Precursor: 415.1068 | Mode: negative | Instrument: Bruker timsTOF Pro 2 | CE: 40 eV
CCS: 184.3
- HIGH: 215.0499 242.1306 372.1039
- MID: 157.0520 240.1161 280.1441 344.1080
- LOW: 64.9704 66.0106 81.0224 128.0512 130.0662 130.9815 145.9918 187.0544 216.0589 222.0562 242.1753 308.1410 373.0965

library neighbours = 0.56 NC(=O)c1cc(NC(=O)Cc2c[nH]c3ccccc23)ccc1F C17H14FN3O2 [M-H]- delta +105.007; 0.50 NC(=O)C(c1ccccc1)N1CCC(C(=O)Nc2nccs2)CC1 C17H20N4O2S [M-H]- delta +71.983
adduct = [M-H]-
formula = C19H20N4O5S
precursor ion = C19H19N4O5S-
groups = amide; sulfonamide; benzene ring; indole; piperazine; furan
smiles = C(=O)(Cc1c[nH]c2ccccc12)N1CCN(S(=O)(=O)c2ccc(C(N)=O)o2)CC1
